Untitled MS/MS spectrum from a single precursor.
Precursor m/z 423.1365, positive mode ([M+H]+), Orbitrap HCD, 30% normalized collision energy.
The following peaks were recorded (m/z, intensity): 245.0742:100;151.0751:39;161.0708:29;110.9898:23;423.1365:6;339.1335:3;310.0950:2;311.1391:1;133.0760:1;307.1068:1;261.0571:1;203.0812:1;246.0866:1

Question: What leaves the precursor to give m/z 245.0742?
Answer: C10H10O3
Question: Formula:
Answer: C23H22N2O4S
Question: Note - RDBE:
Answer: 14
Question: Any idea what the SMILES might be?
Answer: COc1ccc(CC(=O)Nc2ccc3c(c2)N(C(=O)c2cccs2)CC3)cc1OC
